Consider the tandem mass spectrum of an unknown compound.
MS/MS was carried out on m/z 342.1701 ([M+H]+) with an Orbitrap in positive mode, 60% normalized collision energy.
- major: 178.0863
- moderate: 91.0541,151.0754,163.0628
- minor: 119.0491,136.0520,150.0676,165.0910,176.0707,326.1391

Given [M+H]+, one obtains M = 342.1701 - 1.0073 = 341.1628 Da.
20 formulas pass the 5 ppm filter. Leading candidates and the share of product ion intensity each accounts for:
C20H23NO4 +0.3 ppm, 100%
C13H23N7O2S -1.7 ppm, 100%
C17H24FNO5 -3.0 ppm, 100%
Coverage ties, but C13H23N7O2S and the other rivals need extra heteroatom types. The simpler C20H23NO4 is right (+0.3 ppm; RDBE 10).
Top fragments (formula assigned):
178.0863 C10H12NO2+, loss of C10H12O2
163.0628 C9H9NO2+, loss of C11H15O2
151.0754 C9H11O2+, loss of C11H13NO2
119.0491 C8H7O+, loss of C12H17NO3
91.0541 C7H7+, loss of C13H17NO4; benzyl/tropylium
To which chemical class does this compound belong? Alkaloids and derivatives / Protoberberine alkaloids and derivatives
What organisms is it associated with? Annona leptopetala, Guatteria friesiana and others
The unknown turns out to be (+)-Corypalmine; its formula is C20H23NO4 and its SMILES is COc1cc2c(cc1O)CCN1Cc3c(ccc(OC)c3OC)CC21.
